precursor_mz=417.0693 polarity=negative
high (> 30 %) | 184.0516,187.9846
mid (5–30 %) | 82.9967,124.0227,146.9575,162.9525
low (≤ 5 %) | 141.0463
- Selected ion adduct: [M-H]-
- Neutral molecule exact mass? 418.0769
- Possible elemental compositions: C14H23FO9S2 (-0.4 ppm), C18H18N4O4S2 (-0.9 ppm), C28H15ClO2 (+1.2 ppm), C16H25Cl2FO5S (-4.3 ppm); 280 CHNOPSFCl formulas within 10 ppm
- What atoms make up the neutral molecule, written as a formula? C18H18N4O4S2
- Which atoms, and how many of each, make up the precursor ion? C18H17N4O4S2-
- Canonical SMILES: O=C(Nc1cccc(-c2ccn[nH]2)c1)c1sccc1S(=O)(=O)N1CCOCC1
- Which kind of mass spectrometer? Bruker timsTOF Pro 2
- Energy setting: 40 eV
- CCS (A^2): 194.7
